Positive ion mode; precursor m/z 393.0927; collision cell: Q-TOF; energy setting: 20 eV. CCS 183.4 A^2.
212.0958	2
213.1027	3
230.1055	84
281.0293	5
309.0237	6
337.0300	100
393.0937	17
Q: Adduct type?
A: [M+H]+
Q: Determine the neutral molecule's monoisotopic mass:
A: 392.0848
Q: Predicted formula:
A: C17H21BrN4O2
Q: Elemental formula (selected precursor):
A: C17H22BrN4O2+
Q: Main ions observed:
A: 337.0300 C13H14BrN4O2+
Q: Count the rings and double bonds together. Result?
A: 9
Q: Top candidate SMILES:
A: c1(C(=O)N2CC(C)(C)Oc3cc(Br)ccc32)cn(C(C)(C)C)nn1
